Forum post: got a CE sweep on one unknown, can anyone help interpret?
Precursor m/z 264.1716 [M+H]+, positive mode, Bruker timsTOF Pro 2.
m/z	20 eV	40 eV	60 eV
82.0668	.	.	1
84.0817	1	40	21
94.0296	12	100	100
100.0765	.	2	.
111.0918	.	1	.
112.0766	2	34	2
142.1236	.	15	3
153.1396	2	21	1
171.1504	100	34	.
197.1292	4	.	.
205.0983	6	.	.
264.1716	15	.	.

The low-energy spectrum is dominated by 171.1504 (C9H19N2O+), the high-energy spectrum by 94.0296 (C5H4NO+).
1. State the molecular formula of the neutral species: C14H21N3O2
2. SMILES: CCCNC(=O)C1CCCN(C(=O)c2cc[nH]c2)C1
3. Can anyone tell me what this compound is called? N-propyl-1-(1H-pyrrole-3-carbonyl)piperidine-3-carboxamide
